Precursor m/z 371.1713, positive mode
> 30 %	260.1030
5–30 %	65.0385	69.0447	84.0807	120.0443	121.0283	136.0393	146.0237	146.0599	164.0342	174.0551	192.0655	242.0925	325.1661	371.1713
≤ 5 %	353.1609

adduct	[M+H]+
neutral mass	370.1641
candidate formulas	C19H22N4O4 (-0.2 ppm), C15H26F3N2O3P (+1.9 ppm), C12H28ClN6O3P (-2.4 ppm), C14H31ClN4OS2 (+3.4 ppm), C12H24F6N4S (+3.9 ppm); 38 CHNOPSFCl formulas within 5 ppm
formula	C19H22N4O4
fragments	146.0237 C8H4NO2+; 136.0393 C7H6NO2+; 69.0447 C3H5N2+
smiles	O=C(CCn1ccnc1)Nc1cccc(C(=O)N2CCCCC2C(=O)O)c1
instrument	Orbitrap ID-X, MSn scans merged into one pseudo-MS2
collision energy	stepped or merged NCE 20/30/40/60
